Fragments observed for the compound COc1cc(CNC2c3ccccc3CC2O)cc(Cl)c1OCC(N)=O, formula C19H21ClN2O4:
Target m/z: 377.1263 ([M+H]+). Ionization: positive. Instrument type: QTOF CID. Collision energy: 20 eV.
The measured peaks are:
strong (>30%): 228.0431 [C10H11ClNO3+]
medium (5-30%): 171.0214 [C8H8ClO2+] 133.0654 [C9H9O+]
weak (<5%): 377.1271 [C19H22ClN2O4+] 170.0375 [C8H9ClNO+] 245.0696 [C10H14ClN2O3+]
Collision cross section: 184.3
